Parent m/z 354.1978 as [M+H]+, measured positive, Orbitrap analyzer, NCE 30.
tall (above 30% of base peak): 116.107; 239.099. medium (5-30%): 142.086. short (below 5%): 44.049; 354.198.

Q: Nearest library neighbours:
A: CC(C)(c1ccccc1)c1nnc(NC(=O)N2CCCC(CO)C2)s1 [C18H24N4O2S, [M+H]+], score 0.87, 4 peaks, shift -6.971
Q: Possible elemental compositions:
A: C23H28ClN (-1.4 ppm), C12H27N5O7 (-1.5 ppm), C13H28FN5O3S (+2.4 ppm), C18H25F2N3O2 (-2.7 ppm); 19 CHNOPSFCl formulas within 5 ppm
Q: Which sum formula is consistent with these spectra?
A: C18H25F2N3O2
Q: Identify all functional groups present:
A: methoxy; tertiary amine; urea; benzene ring; pyrrolidine; aryl fluoride
Q: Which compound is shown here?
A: N-[2-(3,4-difluorophenyl)-1-methylpyrrolidin-3-yl]-3-(methoxymethyl)pyrrolidine-1-carboxamide
Q: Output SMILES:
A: COCC1CCN(C(=O)NC2CCN(C)C2c2ccc(F)c(F)c2)C1
